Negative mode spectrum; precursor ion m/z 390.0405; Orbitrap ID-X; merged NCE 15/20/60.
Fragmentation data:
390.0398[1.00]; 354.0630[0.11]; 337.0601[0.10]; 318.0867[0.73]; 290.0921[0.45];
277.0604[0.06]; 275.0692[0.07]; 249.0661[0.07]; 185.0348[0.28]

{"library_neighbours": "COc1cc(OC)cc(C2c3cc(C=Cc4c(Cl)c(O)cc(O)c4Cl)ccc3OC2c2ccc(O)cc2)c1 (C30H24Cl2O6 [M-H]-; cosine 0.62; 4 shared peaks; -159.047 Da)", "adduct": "[M-H]-", "candidate_formulas": "C16H14Cl2F3N3O (+3.0 ppm), C18H15Cl2N3O3 (-3.2 ppm), C11H13F4N3O6S (+4.2 ppm), C13H12ClF2N5O5 (-4.4 ppm); 97 CHNOPSFCl formulas within 5 ppm", "formula": "C18H15Cl2N3O3", "neutral_losses": "ClH (hydrogen chloride) to 354.0630", "groups": "amide, aniline nitrogen, benzene ring, aryl chloride", "smiles": "Cc1noc(C)c1-c1cc(Cl)c(Nc2ccccc2C(=O)NO)c(Cl)c1"}
